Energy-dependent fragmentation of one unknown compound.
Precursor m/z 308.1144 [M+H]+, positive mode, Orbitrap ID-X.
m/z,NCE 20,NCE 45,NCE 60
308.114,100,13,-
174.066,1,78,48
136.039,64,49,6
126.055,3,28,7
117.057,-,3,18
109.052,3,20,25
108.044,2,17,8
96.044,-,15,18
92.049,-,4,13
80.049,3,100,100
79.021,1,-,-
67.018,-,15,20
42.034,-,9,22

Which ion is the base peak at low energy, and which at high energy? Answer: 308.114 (C16H14N5O2+) and 80.049 (C5H6N+), respectively.
{"fragments": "108.044 C6H6NO+, 96.044 C5H6NO+, 92.049 C6H6N+, 80.049 C5H6N+", "formula": "C16H13N5O2", "smiles": "Cn1nc2ccccc2c1-c1noc(-c2ccn(C)c(=O)c2)n1", "name": "1-methyl-4-[3-(2-methyl-2H-indazol-3-yl)-1,2,4-oxadiazol-5-yl]-1,2-dihydropyridin-2-one"}
